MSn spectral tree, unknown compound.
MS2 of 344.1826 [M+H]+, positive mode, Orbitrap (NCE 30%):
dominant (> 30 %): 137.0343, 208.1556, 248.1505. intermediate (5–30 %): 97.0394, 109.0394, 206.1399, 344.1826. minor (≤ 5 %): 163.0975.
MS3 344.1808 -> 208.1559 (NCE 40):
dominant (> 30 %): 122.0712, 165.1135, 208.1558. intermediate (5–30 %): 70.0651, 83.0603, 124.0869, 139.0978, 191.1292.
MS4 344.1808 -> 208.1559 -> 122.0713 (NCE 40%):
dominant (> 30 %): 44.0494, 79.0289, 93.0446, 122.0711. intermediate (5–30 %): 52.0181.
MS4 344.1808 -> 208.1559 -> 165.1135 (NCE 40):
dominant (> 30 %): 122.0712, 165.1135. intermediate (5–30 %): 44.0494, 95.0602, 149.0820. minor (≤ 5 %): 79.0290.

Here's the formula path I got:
C16H22N7O2+ -(C6H4N2O2)-> C10H18N5+ -(C4H10N2)-> C6H8N3+
C16H22N7O2+ -(C6H4N2O2)-> C10H18N5+ -(C2H5N)-> C8H13N4+
1. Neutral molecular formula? C16H21N7O2
2. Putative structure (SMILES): CN(C)c1ccc(N2CCN(C(=O)COc3ncccn3)CC2)nn1
